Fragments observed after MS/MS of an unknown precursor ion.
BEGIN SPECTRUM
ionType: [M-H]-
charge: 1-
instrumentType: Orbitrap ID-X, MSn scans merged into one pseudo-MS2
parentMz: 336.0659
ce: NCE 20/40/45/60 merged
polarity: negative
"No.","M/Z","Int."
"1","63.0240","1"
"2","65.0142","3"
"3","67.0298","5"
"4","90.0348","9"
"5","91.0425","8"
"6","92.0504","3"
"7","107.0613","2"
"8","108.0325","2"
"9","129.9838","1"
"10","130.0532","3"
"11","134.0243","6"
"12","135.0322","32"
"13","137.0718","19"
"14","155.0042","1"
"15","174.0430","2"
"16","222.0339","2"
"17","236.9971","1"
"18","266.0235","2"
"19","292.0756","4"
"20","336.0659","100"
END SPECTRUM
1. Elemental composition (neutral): C14H15N3O5S
2. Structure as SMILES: O=C(O)c1ccc(NS(=O)(=O)c2cnn(C3CCOC3)c2)cc1
